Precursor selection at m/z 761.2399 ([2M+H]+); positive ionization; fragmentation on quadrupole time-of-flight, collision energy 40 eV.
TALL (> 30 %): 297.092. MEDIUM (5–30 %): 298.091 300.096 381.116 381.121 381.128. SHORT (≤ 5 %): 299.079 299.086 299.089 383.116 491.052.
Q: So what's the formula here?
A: C16H20N4O5S
